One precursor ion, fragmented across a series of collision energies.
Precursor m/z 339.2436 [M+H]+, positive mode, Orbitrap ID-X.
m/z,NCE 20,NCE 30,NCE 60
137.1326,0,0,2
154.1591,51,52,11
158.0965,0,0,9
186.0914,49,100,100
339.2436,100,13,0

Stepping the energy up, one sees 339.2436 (C22H31N2O+) lose its lead to 186.0914 (C12H12NO+).
Interpreted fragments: 186.0914 C12H12NO+; 154.1591 C10H20N+. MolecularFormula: C22H30N2O. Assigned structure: Cc1[nH]c2c(C)cccc2c(=O)c1CN1CC2(C)CC1CC(C)(C)C2.
